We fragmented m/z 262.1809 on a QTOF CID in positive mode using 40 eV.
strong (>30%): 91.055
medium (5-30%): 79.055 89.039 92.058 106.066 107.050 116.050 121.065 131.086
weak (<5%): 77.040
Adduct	[M+H]+
Formula	C16H23NO2
Fragments	116.050 C8H6N+; 91.055 C7H7+; 79.055 C6H7+
Diagnostic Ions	91.055 = benzyl/tropylium, 77.040 = phenyl
Groups	carboxylic acid, secondary amine, benzene ring
Smiles	c1ccccc1C(NCC1CCC1)C(C)(C)C(=O)O
